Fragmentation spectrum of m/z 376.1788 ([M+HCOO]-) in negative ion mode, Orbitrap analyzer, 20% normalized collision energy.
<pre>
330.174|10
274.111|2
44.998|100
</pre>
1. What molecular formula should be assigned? C17H22FN5O
2. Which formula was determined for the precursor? C18H23FN5O3-
3. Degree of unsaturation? 9
4. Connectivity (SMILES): CC(C)(C)n1ncnc1CNC(=O)NC1CCc2cc(F)ccc21
